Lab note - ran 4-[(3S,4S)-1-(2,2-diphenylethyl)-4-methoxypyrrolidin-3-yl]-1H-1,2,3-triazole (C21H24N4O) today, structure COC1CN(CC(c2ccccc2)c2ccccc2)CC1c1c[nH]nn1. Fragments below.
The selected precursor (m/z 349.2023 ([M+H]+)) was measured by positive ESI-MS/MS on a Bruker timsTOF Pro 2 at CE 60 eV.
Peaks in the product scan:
peaks = [(165.070, 100), (103.054, 71), (166.078, 64), (77.039, 24), (178.078, 15), (179.085, 15), (141.070, 9), (153.070, 7), (152.062, 6), (181.101, 5), (80.050, 4), (115.055, 4), (102.047, 3), (82.065, 2)]
CCS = 187.0
